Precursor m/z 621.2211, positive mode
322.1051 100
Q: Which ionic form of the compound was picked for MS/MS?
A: [2M+Na]+
Q: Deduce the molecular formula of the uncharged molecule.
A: C17H17NO4
Q: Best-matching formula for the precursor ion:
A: C34H34N2NaO8+
Q: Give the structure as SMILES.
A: O=C(C1COc2ccccc2O1)N(Cc1ccco1)C1CC1
Q: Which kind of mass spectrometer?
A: Bruker timsTOF Pro 2
Q: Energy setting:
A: stepped 20/40/60 eV
Q: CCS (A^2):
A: 233.4
